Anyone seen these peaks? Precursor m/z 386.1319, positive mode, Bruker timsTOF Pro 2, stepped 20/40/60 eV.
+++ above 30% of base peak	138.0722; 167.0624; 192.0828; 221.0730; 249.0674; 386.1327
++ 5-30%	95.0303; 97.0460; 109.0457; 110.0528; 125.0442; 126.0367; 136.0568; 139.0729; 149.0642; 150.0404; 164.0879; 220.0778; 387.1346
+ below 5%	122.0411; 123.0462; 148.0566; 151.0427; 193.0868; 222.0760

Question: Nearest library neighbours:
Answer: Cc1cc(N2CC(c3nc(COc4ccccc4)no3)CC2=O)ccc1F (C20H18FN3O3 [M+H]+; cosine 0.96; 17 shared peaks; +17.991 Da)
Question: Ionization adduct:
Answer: [M+H]+
Question: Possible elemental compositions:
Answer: C14H25ClFN3O4S (+2.1 ppm), C20H17F2N3O3 (+2.1 ppm), C20H17F6N (-4.9 ppm), C14H20ClN7O4 (-4.9 ppm); 122 CHNOPSFCl formulas within 10 ppm
Question: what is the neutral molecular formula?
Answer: C20H17F2N3O3
Question: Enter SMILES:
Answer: Cc1cc(N2CC(c3nc(COc4ccc(F)cc4)no3)CC2=O)ccc1F
